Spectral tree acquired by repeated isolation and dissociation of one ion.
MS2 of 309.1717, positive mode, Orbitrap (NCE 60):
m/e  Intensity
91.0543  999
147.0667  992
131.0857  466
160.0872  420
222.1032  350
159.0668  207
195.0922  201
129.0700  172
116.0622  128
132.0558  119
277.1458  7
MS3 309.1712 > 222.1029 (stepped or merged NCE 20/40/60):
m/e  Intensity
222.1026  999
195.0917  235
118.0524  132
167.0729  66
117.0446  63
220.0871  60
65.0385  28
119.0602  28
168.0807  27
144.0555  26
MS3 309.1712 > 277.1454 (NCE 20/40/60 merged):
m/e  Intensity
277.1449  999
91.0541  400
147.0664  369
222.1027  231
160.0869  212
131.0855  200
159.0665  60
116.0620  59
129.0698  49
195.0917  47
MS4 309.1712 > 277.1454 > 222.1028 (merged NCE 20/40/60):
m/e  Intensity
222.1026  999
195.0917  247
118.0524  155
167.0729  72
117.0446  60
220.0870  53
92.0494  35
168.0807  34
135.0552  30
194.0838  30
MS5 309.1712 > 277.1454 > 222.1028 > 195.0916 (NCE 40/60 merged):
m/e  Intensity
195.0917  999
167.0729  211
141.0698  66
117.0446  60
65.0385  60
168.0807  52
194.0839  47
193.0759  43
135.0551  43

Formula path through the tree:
C18H21N4O+ -(CH4O)-> C17H17N4+ -(C3H5N)-> C14H12N3+ -(CHN)-> C13H11N2+
1. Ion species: [M+H]+
2. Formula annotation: C18H20N4O
3. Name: N-(2-Methoxy-2-phenylbutyl)pyrido[3,4-d]pyrimidin-4-amine
4. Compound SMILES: c1cccc(C(CC)(CNc2ncnc3cnccc23)OC)c1
